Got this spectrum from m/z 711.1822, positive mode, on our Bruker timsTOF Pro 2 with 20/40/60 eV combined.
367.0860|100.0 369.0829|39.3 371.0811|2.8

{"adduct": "[2M+Na]+", "neutral_mass": "344.0961", "formula": "C15H21ClN2O3S"}
